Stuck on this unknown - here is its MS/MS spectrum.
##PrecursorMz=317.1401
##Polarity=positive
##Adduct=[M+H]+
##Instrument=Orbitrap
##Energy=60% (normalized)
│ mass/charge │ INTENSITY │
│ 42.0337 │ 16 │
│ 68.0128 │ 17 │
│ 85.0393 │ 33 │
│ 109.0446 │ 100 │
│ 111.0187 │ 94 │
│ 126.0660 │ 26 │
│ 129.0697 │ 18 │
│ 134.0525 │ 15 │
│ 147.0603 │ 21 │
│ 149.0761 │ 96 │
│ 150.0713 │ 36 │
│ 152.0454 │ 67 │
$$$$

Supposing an [M+H]+ ion, M works out to 317.1401 - 1.0073 = 316.1328 Da.
24 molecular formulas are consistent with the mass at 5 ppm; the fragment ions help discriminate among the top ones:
C11H18ClFN8 +0.4 ppm, 56%
C16H17FN4O2 -2.3 ppm, 100%
C9H14F2N10O +2.6 ppm, 70%
Evidence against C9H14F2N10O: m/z 152.0454 is matched only by C6H6N3O2+ from C16H17FN4O2.
Consensus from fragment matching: C16H17FN4O2 (-2.3 ppm error, RDBE 10).
Peak-by-peak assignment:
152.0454 C6H6N3O2+, loss of C10H12FN
150.0713 C9H9FN+, loss of C7H9N3O2
149.0761 C10H10F+, loss of C6H8N4O2
147.0603 C10H8F+, loss of C6H10N4O2
126.0660 C5H8N3O+, loss of C11H10FNO
109.0446 C7H6F+, loss of C9H12N4O2; fluorobenzyl
85.0393 C3H5N2O+, loss of C13H13FN2O
Q: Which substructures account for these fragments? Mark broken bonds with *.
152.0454 *C(=O)Nc1cc(OC)ncn1
150.0713 *C1c2c(F)cccc2CCN1*
149.0761 *CCc1cccc(F)c1C(*)C
147.0603 *CCc1cccc(F)c1C(*)C
With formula C16H17FN4O2, the structure that explains the spectrum is C(=O)(Nc1cc(OC)ncn1)N1CCc2cccc(F)c2C1C.
